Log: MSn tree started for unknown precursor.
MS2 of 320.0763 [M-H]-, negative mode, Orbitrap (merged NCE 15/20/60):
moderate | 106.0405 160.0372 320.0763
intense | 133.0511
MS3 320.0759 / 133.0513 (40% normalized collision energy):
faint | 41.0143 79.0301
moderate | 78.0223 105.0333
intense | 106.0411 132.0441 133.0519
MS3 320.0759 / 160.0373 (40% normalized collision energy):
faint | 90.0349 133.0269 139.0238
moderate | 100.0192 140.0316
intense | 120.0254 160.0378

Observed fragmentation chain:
C14H9F3N5O-, minus C8H4F3NO gives C6H5N4-
C14H9F3N5O-, minus C7H4N4O gives C7H5F3N-
- Which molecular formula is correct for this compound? C14H10F3N5O
- What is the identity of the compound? 3-{[1,2,4]TRIAZOLO[1,5-A]PYRIDIN-8-YL}-1-[3-(TRIFLUOROMETHYL)PHENYL]UREA
- Translate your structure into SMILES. O=C(Nc1cccc(C(F)(F)F)c1)Nc1cccn2ncnc12
